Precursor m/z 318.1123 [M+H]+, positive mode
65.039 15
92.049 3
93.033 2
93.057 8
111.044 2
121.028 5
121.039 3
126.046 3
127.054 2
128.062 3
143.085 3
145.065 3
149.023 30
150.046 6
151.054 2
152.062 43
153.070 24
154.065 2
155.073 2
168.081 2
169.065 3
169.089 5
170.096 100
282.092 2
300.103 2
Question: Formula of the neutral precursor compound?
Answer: C20H15NO3
Question: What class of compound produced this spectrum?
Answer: Benzenoids > Benzene and substituted derivatives > Anilides
Question: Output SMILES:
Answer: O=C(O)c1ccccc1C(=O)Nc1ccc(-c2ccccc2)cc1
Question: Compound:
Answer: Kartogenin
Question: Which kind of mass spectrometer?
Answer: Orbitrap ID-X, MSn scans merged into one pseudo-MS2
Question: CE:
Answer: stepped or merged NCE 15/20/40/60
